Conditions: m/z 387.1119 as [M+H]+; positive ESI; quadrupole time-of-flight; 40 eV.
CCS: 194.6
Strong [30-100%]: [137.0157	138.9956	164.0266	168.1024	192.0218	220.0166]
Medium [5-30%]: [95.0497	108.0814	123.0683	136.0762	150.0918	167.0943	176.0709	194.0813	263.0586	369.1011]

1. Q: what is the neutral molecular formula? C20H19ClN2O4
2. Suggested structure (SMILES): Cc1ccc(C2CN(C(=O)Cc3coc(-c4ccc(Cl)cc4)n3)CCO2)o1
